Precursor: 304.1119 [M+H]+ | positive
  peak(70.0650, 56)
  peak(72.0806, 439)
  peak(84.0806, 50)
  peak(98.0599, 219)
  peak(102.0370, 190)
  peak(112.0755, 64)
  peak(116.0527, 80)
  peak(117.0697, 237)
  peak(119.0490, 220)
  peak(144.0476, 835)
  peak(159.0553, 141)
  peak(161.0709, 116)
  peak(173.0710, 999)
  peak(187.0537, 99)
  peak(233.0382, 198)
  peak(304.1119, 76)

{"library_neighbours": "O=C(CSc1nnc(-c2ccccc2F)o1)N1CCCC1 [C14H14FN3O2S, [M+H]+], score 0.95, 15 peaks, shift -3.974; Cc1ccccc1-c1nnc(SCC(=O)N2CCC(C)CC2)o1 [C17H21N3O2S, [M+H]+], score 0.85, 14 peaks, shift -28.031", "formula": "C15H17N3O2S", "diagnostic_ions": "70.0650 = pyrrolinium (proline/pyrrolidine immonium)", "smiles": "Cc1cccc(-c2nnc(SCC(=O)N3CCCC3)o2)c1", "instrument": "Orbitrap ID-X", "collision_energy": "30% (normalized)"}
